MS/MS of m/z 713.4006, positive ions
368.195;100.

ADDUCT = [2M+Na]+
NEUTRAL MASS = 345.2052
FORMULA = C19H27N3O3
INSTRUMENT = Bruker timsTOF Pro 2
COLLISION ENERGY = 20 eV
CCS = 264.0
